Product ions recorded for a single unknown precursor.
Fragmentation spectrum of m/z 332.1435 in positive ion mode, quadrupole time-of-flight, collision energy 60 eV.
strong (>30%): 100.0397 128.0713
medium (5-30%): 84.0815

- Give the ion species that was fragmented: [M+H]+
- Candidate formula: C17H21N3O2S
- Which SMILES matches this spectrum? O1CCN(CCCN2CCCC2c2nc3ccccc3s2)C1=O
